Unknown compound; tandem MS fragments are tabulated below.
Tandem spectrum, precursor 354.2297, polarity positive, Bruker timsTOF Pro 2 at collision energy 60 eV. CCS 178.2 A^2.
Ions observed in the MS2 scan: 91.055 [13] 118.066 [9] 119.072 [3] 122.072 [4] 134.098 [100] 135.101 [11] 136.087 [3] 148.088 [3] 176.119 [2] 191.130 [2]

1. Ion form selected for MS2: [M+H]+
2. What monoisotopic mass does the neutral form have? 353.2216
3. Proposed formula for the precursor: C20H28N5O+
4. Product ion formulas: 148.088 C8H10N3+, 136.087 C7H10N3+, 134.098 C9H12N+, 122.072 C6H8N3+, 118.066 C8H8N+, 91.055 C7H7+
5. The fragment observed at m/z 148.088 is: C8H10N3+
6. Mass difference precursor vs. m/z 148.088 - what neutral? C12H18N2O
7. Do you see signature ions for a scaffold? 91.055 = benzyl/tropylium
8. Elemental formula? C20H27N5O
9. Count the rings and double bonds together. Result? 10
10. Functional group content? amide; tertiary amine; benzene ring
11. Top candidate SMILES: Cc1ccc(N2CCCN(C(=O)C(c3ccccc3)N(C)C)CC2)nn1
